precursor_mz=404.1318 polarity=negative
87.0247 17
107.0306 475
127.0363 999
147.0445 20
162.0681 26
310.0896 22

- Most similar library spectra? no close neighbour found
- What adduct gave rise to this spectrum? [M-H]-
- Provide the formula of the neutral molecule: C21H21F2NO5
- DBE: 11
- Moieties: carboxylic acid, amide, methoxy, benzene ring, aryl fluoride
- Top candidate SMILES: c1c(F)c(C)cc(F)c1C(=O)N1CCc2cc(OC)c(OC)cc2C1CC(=O)O
- Which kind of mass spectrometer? Bruker timsTOF Pro 2
- Energy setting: 40 eV
- CCS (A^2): 196.8
